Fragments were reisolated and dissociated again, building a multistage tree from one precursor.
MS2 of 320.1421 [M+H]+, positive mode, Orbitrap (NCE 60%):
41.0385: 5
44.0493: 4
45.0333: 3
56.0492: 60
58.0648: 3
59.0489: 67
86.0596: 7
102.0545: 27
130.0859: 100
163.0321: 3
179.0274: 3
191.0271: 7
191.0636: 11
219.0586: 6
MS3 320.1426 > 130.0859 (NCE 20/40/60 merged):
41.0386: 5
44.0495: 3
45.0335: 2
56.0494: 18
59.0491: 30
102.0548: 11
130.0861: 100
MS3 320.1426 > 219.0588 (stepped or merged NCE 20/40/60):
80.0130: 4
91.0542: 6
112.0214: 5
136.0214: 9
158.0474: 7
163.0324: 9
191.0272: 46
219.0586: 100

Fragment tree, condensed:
C16H22N3O2S+ -(C10H10N2S)-> C6H12NO2+
C16H22N3O2S+ -(C5H11NO)-> C11H11N2OS+
Determine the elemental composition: C16H21N3O2S
SMILES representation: CCOCC(=O)NCCn1nc(-c2cccs2)cc1C1CC1
